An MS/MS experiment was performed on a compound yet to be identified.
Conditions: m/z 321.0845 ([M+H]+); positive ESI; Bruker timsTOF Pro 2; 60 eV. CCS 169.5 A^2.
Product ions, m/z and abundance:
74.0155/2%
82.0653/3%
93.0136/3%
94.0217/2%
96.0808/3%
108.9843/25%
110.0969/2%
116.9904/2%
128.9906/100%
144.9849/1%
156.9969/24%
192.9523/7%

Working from [M+H]+: M = 321.0845 - 1.0073 = 320.0772 Da.
Taking C13H18ClFN2O2S from the 81 candidates at 10 ppm (+3.3 ppm error, RDBE 5).
Consistent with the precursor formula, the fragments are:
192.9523 C6H3ClFO2S+, loss of C7H16N2
128.9906 C6H3ClF+, loss of C7H16N2O2S
108.9843 C6H2Cl+, loss of C7H17FN2O2S
96.0808 C6H10N+, loss of C7H9ClFNO2S
82.0653 C5H8N+, loss of C8H11ClFNO2S
Structure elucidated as O=S(=O)(c1cccc(Cl)c1F)N1CCCC(C(C)N)C1; its formula is C13H18ClFN2O2S.
